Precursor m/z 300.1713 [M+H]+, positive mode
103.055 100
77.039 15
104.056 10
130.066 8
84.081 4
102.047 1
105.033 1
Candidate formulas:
C10H21N9S (-0.1 ppm), C12H24F3N3S (-0.9 ppm), C17H21N3O2 (+2.2 ppm), C9H26ClN7S (-6.2 ppm), C10H18FN9O (+7.3 ppm); 22 CHNOPSFCl formulas within 10 ppm
Neutral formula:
C17H21N3O2
Proposed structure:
CC(C)C1CCN1C(=O)NCc1coc(-c2ccccc2)n1
Instrument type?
Bruker timsTOF Pro 2
Which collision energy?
60 eV
CCS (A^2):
172.7
